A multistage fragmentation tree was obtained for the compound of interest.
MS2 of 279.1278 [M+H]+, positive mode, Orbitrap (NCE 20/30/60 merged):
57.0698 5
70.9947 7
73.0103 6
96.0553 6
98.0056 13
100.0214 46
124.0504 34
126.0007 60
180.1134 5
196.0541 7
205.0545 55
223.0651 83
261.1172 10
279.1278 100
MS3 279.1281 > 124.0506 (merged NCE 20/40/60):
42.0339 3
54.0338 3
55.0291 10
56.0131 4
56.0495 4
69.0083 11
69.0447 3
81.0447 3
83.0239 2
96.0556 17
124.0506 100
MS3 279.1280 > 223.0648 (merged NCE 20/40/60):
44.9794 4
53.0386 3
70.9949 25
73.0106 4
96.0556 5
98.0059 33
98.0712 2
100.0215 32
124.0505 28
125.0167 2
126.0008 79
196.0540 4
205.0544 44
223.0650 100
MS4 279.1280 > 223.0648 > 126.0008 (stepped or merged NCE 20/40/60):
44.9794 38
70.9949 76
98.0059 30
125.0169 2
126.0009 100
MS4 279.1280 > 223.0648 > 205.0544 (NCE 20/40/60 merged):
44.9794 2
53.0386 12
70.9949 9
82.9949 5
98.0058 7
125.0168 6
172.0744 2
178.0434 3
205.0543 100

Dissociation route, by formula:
C13H19N4OS+ -(C8H13NS)-> C5H6N3O+
C13H19N4OS+ -(C4H8)-> C9H11N4OS+ -(C4H7N3)-> C5H4NOS+
C13H19N4OS+ -(C4H8)-> C9H11N4OS+ -(H2O)-> C9H9N4S+
1. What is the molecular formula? C13H18N4OS
2. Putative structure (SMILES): CCC(C)n1nc(NC(=O)c2scnc2C)cc1C
